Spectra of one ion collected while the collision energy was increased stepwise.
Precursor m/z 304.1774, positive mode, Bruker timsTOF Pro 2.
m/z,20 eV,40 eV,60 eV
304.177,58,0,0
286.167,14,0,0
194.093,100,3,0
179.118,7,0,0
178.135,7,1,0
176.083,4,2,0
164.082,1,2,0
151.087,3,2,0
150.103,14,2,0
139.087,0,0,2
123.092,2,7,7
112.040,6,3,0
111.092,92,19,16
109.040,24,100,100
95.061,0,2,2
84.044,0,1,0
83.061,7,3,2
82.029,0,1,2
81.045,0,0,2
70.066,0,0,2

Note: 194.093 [C9H12N3O2+] is the top peak at low CE, replaced by 109.040 [C5H5N2O+] once the energy is high.
adduct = [M+H]+
fragments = 286.167 C15H20N5O+; 194.093 C9H12N3O2+; 150.103 C8H12N3+; 111.092 C6H11N2+; 109.040 C5H5N2O+
formula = C15H21N5O2
smiles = Cc1nn(C)c(C)c1C1OCCC1NC(=O)c1ccnn1C
